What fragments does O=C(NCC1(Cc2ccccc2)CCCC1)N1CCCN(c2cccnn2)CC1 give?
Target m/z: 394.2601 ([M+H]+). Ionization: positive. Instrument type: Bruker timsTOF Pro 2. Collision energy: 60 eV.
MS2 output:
81.0451=6 = C4H5N2+,
91.0551=11 = C7H7+,
95.0607=7 = C5H7N2+,
96.0563=8 = C4H6N3+,
107.0612=4 = C6H7N2+,
108.0562=67 = C5H6N3+,
120.0564=8 = C6H6N3+,
121.0640=5 = C8H9O+,
122.0724=35 = C6H8N3+,
134.0722=28 = C7H8N3+,
136.0877=100 = C7H10N3+,
162.1032=17 = C9H12N3+,
177.0780=7 = C8H9N4O+,
179.1301=9 = C9H15N4+,
205.1092=24 = C10H13N4O+
